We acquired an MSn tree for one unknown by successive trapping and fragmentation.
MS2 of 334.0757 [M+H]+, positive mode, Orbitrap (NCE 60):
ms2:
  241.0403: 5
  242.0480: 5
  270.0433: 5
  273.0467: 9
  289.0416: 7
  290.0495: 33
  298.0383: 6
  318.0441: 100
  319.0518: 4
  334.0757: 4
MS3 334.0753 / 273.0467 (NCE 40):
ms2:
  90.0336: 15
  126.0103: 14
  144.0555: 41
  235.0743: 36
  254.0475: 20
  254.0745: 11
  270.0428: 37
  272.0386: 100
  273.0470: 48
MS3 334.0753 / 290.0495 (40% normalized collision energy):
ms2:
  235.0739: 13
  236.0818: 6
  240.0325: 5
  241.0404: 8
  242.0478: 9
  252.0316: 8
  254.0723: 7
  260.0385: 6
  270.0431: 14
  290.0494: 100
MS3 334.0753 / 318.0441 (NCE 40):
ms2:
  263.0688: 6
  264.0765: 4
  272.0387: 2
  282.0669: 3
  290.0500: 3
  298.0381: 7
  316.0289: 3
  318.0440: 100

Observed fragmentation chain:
C16H14ClFN3O2+, minus C2H4O gives C14H10ClFN3O+
C16H14ClFN3O2+, minus CH4 gives C15H10ClFN3O2+
Question: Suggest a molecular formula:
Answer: C16H13ClFN3O2
Question: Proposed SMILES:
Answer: c1c(OC)c(OC)cc2ncnc(Nc3ccc(Cl)cc3F)c12
